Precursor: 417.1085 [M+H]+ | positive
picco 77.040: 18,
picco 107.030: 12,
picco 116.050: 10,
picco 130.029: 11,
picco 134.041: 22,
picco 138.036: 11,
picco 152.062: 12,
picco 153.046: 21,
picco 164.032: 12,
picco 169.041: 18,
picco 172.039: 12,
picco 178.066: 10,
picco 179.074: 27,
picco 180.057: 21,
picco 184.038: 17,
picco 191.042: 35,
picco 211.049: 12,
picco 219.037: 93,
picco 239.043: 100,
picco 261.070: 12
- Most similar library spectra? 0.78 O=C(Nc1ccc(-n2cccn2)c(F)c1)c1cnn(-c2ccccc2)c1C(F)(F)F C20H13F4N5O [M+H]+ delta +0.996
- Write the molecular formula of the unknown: C19H12F4N6O
- Main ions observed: 239.043 C11H6F3N2O+, 219.037 C11H5F2N2O+, 169.041 C10H5N2O+
- Inferred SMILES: O=C(Nc1ccc(-c2nc[nH]n2)cc1F)c1cnn(-c2ccccc2)c1C(F)(F)F
- Instrument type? Bruker timsTOF Pro 2
- Which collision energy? 60 eV
- Collision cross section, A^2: 201.4
